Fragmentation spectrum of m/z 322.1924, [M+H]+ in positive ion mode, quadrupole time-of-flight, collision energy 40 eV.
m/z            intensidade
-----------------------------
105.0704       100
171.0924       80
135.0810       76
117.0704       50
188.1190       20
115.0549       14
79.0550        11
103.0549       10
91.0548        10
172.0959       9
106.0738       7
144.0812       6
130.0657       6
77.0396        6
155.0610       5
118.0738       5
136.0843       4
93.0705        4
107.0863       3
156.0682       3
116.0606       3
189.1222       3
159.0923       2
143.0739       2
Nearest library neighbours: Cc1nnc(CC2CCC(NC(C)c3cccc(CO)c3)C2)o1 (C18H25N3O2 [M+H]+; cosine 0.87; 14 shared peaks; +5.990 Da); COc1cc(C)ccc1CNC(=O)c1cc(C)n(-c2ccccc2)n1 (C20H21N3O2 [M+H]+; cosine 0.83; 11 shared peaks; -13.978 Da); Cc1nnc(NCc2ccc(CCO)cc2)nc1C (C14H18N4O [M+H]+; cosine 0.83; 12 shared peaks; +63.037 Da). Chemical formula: C20H23N3O. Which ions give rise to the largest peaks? 188.1190 C11H14N3+; 171.0924 C11H11N2+; 135.0810 C9H11O+; 117.0704 C9H9+; 115.0549 C9H7+; 105.0704 C8H9+; 103.0549 C8H7+; 79.0550 C6H7+. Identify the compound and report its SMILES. C(NC(C)c1cccc(CO)c1)c1cccc(-c2cnn(C)c2)c1. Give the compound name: {3-[1-({[3-(1-methyl-1H-pyrazol-4-yl)phenyl]methyl}amino)ethyl]phenyl}methanol.
